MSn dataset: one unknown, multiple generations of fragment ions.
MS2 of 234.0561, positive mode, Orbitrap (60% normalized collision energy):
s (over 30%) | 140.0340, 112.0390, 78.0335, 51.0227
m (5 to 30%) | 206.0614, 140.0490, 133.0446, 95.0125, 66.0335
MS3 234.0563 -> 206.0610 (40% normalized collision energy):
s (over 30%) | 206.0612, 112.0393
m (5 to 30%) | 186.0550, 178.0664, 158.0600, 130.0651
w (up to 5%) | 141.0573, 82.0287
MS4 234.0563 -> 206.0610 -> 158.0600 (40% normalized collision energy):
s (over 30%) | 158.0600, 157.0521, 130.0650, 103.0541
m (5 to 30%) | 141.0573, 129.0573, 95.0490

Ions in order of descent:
C12H9FNO3+ -(CO)-> C11H9FNO2+
Question: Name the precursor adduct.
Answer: [M+H]+
Question: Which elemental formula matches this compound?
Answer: C12H8FNO3
Question: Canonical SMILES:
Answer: O=C(O)c1ccc(Oc2ccccc2F)nc1
